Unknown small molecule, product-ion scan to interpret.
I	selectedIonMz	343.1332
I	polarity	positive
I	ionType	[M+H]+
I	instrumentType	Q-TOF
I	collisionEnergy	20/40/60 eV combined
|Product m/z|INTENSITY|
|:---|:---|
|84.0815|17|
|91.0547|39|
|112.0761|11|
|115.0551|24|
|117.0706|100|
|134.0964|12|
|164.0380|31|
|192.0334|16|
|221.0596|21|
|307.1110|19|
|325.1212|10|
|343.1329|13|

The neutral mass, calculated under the [M+H]+ assumption, is 343.1332 - 1.0073 = 342.1259 Da.
Of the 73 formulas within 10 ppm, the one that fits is C15H22N2O5S (+2.9 ppm, RDBE 6).
Can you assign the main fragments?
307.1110 C15H19N2O3S+, loss of two waters (H4O2)
192.0334 C6H10NO4S+, loss of C9H13NO
164.0380 C5H10NO3S+, loss of C10H13NO2
117.0706 C9H9+, loss of C6H14N2O5S
115.0551 C9H7+, loss of C6H16N2O5S
91.0547 C7H7+, loss of C8H16N2O5S; benzyl/tropylium
84.0815 C5H10N+, loss of C10H13NO5S; tetrahydropyridinium (piperidine type)
Interpreted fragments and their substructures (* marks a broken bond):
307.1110 *C(=O)C1CCCN(S(=O)(=O)NCC(*)Cc2ccccc2)C1
192.0334 *S(=O)(=O)N1CCCC(C(=O)O)C1
117.0706 *CC(*)Cc1ccccc1
115.0551 *CC(*)Cc1ccccc1
The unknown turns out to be 1-[(2-hydroxy-3-phenylpropyl)sulfamoyl]piperidine-3-carboxylic acid; its formula is C15H22N2O5S and its SMILES is O=C(O)C1CCCN(S(=O)(=O)NCC(O)Cc2ccccc2)C1.
